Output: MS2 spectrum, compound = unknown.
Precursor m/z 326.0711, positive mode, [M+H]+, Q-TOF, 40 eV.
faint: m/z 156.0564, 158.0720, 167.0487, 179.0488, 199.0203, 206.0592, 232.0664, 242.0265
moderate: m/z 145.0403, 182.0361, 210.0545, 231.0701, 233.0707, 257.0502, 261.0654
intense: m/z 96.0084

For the [M+H]+ case the neutral comes to 326.0711 - 1.0073 = 325.0638 Da.
formula_candidates=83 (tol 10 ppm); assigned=C15H11N5O2S; error=+1.5 ppm; rdbe=13
Fragments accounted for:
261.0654 C14H7N5O+, loss of CH5OS
257.0502 C12H9N4OS+, loss of C3H3NO
231.0701 C11H11N4S+, loss of C4HNO2
96.0084 C4H2NO2+, loss of C11H10N4S
Conclusion: N-[4-cyano-3-(methylsulfanyl)-1-phenyl-1H-pyrazol-5-yl]-1,3-oxazole-4-carboxamide, C15H11N5O2S, c1nc(C(=O)Nc2c(C#N)c(SC)nn2-c2ccccc2)co1.
